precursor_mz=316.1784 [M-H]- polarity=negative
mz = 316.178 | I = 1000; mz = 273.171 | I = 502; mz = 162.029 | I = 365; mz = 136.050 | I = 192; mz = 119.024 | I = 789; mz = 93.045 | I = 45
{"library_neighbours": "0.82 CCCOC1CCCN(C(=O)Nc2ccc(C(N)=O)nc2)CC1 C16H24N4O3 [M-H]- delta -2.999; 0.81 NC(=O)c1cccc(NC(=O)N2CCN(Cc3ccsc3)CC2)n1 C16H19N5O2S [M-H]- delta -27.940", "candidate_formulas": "C16H23N5O2 (+1.6 ppm), C13H27ClF3N3 (+3.5 ppm), C11H24ClN9 (+4.3 ppm); 15 CHNOPSFCl formulas within 10 ppm", "formula": "C16H23N5O2", "precursor_ion": "C16H22N5O2-", "neutral_losses": "CHNO (isocyanic acid) to 273.171", "name": "N-(6-carbamoylpyridin-3-yl)-3-ethyl-3,9-diazabicyclo[4.2.1]nonane-9-carboxamide", "smiles": "N1(CC)CCC2CCC(C1)N2C(=O)Nc1ccc(C(N)=O)nc1", "instrument": "Bruker timsTOF Pro 2", "collision_energy": "40 eV", "ccs": "181.5"}
